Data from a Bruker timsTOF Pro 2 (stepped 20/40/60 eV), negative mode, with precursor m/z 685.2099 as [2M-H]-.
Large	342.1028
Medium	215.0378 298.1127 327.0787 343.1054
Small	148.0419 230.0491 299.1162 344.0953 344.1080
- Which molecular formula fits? C15H21NO6S
- Can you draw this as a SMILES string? COc1cc(S(=O)(=O)N2CCC(C(=O)O)CC2)c(OC)cc1C
